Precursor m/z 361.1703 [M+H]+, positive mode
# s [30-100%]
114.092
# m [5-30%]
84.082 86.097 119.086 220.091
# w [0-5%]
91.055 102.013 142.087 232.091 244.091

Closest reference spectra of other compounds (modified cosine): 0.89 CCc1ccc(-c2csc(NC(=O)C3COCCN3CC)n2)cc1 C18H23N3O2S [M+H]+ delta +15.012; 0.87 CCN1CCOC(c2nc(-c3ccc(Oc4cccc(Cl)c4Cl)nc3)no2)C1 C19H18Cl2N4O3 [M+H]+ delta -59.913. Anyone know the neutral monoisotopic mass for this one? 360.1620. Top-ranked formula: C18H24N4O2S. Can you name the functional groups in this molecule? amide, tertiary amine, benzene ring, morpholine. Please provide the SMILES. CCN1CCOC(C(=O)Nc2nnc(C(C)(C)c3ccccc3)s2)C1. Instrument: Bruker timsTOF Pro 2. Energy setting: 40 eV. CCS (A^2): 191.9.
